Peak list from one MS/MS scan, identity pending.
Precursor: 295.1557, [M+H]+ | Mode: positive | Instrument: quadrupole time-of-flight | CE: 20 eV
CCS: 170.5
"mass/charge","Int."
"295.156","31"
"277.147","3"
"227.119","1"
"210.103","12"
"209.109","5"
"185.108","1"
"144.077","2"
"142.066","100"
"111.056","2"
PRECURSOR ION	C17H19N4O+
NEUTRAL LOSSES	H2O (water) to 277.147
FORMULA	C17H18N4O
SMILES	OC1CC(NCc2ccc3ncccc3c2)C1n1cccn1
